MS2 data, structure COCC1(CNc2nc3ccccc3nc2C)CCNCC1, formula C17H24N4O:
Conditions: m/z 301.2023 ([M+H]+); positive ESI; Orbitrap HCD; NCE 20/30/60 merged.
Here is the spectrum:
dominant (>30%): 142.123 [C8H16NO+]; 269.176 [C16H21N4+]; 301.202 [C17H25N4O+] | intermediate (5-30%): 42.034 [C2H4N+]; 81.070 [C6H9+]; 82.065 [C5H8N+]; 110.096 [C7H12N+]; 143.060 [C9H7N2+]; 145.076 [C9H9N2+]; 172.087 [C10H10N3+] | minor (<5%): 44.049 [C2H6N+]; 45.033 [C2H5O+]; 55.054 [C4H7+]; 56.049 [C3H6N+]; 68.049 [C4H6N+]; 79.054 [C6H7+]; 108.081 [C7H10N+]; 160.087 [C9H10N3+]; 284.176 [C17H22N3O+]
